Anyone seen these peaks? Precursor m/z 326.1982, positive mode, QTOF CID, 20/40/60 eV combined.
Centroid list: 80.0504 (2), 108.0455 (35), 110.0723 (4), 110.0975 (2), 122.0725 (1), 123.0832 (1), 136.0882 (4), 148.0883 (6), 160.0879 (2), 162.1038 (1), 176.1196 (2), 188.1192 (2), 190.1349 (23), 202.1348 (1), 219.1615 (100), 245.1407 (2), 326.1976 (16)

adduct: [M+H]+
neutral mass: 325.1903
precursor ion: C18H24N5O+
fragments: 219.1615 C12H19N4+; 190.1349 C11H16N3+; 108.0455 C6H6NO+
formula: C18H23N5O
rdbe: 10
groups: amide, pyrrolidine
smiles: Cc1c[nH]cc1C(=O)N1CC(c2nc(C3CC3)n[nH]2)C(C2CC2)C1
name: 3-cyclopropyl-5-[(3R,4R)-4-cyclopropyl-1-(4-methyl-1H-pyrrole-3-carbonyl)pyrrolidin-3-yl]-1H-1,2,4-triazole
